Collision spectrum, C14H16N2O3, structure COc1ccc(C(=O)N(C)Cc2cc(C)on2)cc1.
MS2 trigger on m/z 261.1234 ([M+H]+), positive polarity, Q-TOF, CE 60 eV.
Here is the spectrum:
mz,intensity,formula
135.045,19,C8H7O2+
107.050,19,C7H7O+
92.026,76,C6H4O+
79.054,3,C6H7+
77.039,100,C6H5+
63.023,7,C5H3+
Ion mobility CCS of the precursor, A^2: 156.4
